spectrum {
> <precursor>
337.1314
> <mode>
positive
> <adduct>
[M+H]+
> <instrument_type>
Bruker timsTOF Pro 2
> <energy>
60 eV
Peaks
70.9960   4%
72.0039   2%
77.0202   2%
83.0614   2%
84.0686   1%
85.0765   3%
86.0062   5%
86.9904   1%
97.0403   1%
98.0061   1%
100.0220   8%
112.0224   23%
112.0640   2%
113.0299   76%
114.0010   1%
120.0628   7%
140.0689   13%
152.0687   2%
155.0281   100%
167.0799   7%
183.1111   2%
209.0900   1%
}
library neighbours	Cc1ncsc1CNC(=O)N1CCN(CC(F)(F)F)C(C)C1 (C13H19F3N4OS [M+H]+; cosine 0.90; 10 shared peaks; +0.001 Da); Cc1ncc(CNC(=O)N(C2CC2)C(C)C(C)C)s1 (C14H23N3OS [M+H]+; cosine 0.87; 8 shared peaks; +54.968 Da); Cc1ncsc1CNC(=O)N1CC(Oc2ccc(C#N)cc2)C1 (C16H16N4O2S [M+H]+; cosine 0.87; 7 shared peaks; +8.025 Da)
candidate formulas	C8H23ClFN6O3P (-0.2 ppm), C9H23Cl2FN6O2 (-0.7 ppm), C13H19F3N4OS (+2.8 ppm); 65 CHNOPSFCl formulas within 10 ppm
formula	C13H19F3N4OS
precursor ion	C13H20F3N4OS+
fragments	167.0799 C6H10F3N2+; 155.0281 C6H7N2OS+; 140.0689 C5H9F3N+; 120.0628 C5H8F2N+; 100.0220 C4H6NS+
groups	tertiary amine, urea, piperazine, thiazole, trifluoromethyl
name	N-[(2-methyl-1,3-thiazol-5-yl)methyl]-4-(1,1,1-trifluoropropan-2-yl)piperazine-1-carboxamide
smiles	Cc1ncc(CNC(=O)N2CCN(C(C)C(F)(F)F)CC2)s1
